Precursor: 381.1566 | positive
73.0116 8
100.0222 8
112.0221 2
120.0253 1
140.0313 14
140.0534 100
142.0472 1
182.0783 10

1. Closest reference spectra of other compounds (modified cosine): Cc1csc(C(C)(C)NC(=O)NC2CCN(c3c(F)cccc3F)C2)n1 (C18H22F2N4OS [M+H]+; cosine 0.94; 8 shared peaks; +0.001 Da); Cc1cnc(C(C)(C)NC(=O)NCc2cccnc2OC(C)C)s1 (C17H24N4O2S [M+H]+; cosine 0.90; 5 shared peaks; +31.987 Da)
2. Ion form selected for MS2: [M+H]+
3. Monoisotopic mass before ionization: 380.1482
4. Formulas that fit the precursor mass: C16H25FO9 (+2.8 ppm), C18H22F2N4OS (+2.9 ppm), C14H24F4O7 (+9.2 ppm), C14H25FN4O5S (-9.6 ppm), C9H24Cl2F2N10 (-9.8 ppm); 110 CHNOPSFCl formulas within 10 ppm
5. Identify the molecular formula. C18H22F2N4OS
6. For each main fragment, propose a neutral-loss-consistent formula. 182.0783 C10H10F2N+, 140.0534 C7H10NS+, 140.0313 C7H4F2N+
7. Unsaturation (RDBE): 9
8. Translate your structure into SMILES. n1cc(C)sc1C(C)(C)NC(=O)NC1CCN(c2c(F)cccc2F)C1
9. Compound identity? 1-[1-(2,6-difluorophenyl)pyrrolidin-3-yl]-3-[2-(5-methyl-1,3-thiazol-2-yl)propan-2-yl]urea
10. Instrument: Bruker timsTOF Pro 2
11. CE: 60 eV
12. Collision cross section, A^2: 186.9
